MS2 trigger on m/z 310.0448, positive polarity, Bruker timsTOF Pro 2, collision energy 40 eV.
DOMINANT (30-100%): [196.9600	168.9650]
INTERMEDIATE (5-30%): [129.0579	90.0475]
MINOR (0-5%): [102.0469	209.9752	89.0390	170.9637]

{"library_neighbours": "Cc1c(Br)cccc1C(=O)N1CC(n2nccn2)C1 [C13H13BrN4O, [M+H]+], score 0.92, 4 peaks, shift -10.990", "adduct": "[M+H-NH3]+", "neutral_mass": "326.0630", "formula": "C14H19BrN2O2", "precursor_ion": "C14H17BrNO2+", "smiles": "CCCCN(CC(N)=O)C(=O)c1ccc(Br)cc1C", "name": "2-[1-(4-bromo-2-methylphenyl)-N-butylformamido]acetamide"}
